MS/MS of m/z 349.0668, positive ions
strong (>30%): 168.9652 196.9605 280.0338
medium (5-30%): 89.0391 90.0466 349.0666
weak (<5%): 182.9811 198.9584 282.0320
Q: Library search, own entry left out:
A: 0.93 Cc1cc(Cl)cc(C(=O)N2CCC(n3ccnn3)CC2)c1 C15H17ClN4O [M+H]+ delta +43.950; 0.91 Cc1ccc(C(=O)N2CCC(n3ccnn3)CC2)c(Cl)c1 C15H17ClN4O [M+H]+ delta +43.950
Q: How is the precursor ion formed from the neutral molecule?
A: [M+H]+
Q: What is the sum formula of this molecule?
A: C15H17BrN4O
Q: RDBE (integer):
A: 9
Q: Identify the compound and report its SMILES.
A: Cc1cc(Br)cc(C(=O)N2CCC(n3ccnn3)CC2)c1
Q: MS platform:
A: Bruker timsTOF Pro 2
Q: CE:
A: 20/40/60 eV combined
Q: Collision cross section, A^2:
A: 174.7
